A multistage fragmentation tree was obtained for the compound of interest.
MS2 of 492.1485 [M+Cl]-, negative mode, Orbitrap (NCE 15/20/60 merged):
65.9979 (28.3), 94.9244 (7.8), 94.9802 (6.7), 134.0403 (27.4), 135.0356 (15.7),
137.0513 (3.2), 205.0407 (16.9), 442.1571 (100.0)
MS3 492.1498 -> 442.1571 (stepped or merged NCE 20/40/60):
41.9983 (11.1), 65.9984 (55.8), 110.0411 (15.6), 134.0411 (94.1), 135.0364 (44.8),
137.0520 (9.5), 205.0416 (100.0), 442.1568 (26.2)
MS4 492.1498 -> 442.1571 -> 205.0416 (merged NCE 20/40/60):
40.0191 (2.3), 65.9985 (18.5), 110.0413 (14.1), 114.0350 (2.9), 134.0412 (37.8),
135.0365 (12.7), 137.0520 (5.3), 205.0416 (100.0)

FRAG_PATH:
C27H24ClFN3O3- -(CH3Cl)-> C26H21FN3O3- -(C16H15NO)-> C10H6FN2O2-
Q: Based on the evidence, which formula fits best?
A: C27H24FN3O3
Q: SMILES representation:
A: COc1cc(=O)n(-c2ccc(F)cc2)nc1C(=O)NCCC(c1ccccc1)c1ccccc1
